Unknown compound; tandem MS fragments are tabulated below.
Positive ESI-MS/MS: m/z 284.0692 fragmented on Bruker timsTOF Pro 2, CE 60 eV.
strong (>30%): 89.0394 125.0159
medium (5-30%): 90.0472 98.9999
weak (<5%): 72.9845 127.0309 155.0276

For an [M+H]+ ion, the uncharged species has mass 284.0692 - 1.0073 = 283.0619 Da.
Mass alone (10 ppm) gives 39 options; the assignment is C13H14ClNO4, error +2.8 ppm, RDBE 7.
Fragment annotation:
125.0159 C7H6Cl+, loss of C6H9NO4; chlorobenzyl
98.9999 C5H4Cl+, loss of C8H11NO4
90.0472 C7H6+, loss of C6H9ClNO4
89.0394 C7H5+, loss of C6H10ClNO4
Bond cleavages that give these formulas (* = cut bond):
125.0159 *Cc1cc(Cl)ccc1*
Compound: COc1ccc(Cl)cc1CC(=O)NC1(C(=O)O)CC1; Formula: C13H14ClNO4
